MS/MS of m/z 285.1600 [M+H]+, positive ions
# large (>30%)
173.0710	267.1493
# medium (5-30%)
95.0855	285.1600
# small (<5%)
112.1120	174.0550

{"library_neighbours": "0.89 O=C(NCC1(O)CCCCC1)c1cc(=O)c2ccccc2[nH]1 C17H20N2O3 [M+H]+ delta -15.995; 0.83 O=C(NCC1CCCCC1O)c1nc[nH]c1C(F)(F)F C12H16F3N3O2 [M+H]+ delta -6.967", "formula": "C17H20N2O2", "precursor_ion": "C17H21N2O2+", "rdbe": "9", "smiles": "O=C(NCC1(O)CCCCC1)c1ccc2ccccc2n1", "instrument": "Orbitrap ID-X", "collision_energy": "NCE 15%"}
